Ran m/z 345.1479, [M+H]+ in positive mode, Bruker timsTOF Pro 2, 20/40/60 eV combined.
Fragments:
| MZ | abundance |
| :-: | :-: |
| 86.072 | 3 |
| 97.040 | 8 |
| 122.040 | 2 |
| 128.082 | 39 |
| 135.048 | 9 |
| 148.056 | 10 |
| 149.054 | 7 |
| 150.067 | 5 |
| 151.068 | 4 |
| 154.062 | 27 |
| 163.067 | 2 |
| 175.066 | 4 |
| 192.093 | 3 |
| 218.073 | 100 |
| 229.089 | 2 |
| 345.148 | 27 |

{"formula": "C16H17FN6O2", "smiles": "Cc1nc(CN(C)C(=O)Nc2cc(C)n(-c3cccc(F)c3)n2)no1"}
